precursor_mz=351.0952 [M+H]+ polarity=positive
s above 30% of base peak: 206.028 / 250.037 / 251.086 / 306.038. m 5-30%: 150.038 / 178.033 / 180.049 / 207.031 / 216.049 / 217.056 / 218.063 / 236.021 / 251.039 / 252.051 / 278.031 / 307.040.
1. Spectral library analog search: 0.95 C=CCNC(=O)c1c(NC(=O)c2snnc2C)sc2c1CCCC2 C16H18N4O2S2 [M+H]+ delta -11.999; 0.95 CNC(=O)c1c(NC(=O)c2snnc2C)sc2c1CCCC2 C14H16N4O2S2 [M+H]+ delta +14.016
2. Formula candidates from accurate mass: C15H18N4O2S2 (+2.3 ppm), C10H16FN6O5P (-7.0 ppm), C12H20Cl2N6S (+9.1 ppm); 117 CHNOPSFCl formulas within 10 ppm
3. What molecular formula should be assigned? C15H18N4O2S2
4. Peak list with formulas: 306.038 C13H12N3O2S2+, 251.086 C12H15N2O2S+, 206.028 C10H8NO2S+, 180.049 C9H10NOS+, 178.033 C9H8NOS+
5. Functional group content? amide; thiophene
6. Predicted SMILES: CCNC(=O)c1c(NC(=O)c2snnc2C)sc2c1CCCC2
7. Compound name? N-[3-(ethylcarbamoyl)-4,5,6,7-tetrahydro-1-benzothiophen-2-yl]-4-methyl-1,2,3-thiadiazole-5-carboxamide
8. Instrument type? Bruker timsTOF Pro 2
9. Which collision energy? stepped 20/40/60 eV
10. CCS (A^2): 184.6
